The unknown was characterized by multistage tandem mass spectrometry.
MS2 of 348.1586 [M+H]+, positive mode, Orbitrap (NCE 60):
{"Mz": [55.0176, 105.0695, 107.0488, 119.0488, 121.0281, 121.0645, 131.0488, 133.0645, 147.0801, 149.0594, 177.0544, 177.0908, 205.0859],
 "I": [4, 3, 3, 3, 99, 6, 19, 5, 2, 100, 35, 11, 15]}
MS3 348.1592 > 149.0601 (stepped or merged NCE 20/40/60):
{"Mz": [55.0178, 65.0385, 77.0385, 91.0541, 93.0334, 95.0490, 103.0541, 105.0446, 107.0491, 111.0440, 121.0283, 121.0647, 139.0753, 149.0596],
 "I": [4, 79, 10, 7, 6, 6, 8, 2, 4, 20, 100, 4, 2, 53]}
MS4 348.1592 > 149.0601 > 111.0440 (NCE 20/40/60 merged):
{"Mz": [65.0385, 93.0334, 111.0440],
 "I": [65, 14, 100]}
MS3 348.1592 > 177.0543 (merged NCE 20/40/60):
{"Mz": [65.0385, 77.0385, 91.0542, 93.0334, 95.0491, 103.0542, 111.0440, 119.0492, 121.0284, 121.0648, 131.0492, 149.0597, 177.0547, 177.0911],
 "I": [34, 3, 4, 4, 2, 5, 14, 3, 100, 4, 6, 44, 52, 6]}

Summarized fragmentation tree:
C22H22NO3+ -(C13H13NO)-> C9H9O2+ -(C3H2)-> C6H7O2+
C22H22NO3+ -(C12H13N)-> C10H9O3+
Composition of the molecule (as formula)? C22H21NO3. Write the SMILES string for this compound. CCOc1ccc(C(=O)CCC(=O)Nc2cccc3ccccc23)cc1.
